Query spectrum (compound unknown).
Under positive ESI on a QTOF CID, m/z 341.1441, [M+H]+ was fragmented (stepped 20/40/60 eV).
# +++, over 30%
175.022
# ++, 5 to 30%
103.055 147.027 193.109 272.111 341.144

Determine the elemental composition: C18H20N4OS. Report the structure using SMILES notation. c1ncn(CC2CCCN(C(=O)c3cc4cc(C)ccc4s3)C2)n1.
